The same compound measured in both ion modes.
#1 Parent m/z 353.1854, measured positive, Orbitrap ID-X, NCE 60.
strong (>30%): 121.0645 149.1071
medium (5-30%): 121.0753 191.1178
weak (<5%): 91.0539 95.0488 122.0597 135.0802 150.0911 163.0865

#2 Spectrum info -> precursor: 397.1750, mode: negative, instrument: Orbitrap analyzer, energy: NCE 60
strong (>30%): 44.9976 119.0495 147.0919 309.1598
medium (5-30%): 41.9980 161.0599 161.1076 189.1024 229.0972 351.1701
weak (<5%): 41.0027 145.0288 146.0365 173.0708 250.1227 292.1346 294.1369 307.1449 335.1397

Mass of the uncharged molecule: 352.1781 from 353.1854 as [M+H]+, 352.1768 from 397.1750 as [M+HCOO]-.
FORMULA: C21H24N2O3
FRAGMENTS: from the [M+H]+ precursor, 191.1178 C11H15N2O+, 149.1071 C9H13N2+, 121.0753 C7H9N2+, 121.0645 C8H9O+
SMILES: COc1ccc(CCC(=O)Nc2ccc3c(c2)N(C(C)=O)CCC3)cc1
